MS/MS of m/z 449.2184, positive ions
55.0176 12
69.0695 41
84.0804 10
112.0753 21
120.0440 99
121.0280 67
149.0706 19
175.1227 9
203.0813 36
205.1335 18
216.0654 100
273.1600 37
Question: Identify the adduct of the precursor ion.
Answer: [M+H]+
Question: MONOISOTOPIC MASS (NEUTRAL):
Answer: 448.2111
Question: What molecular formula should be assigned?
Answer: C25H28N4O4
Question: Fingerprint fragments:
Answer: 84.0804 = tetrahydropyridinium (piperidine type)
Question: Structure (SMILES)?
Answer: COc1ccccc1-c1noc(CCCC(=O)Nc2ccc(C(=O)N3CCCCC3)cc2)n1
Question: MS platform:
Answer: Orbitrap ID-X
Question: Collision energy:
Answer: NCE 60%
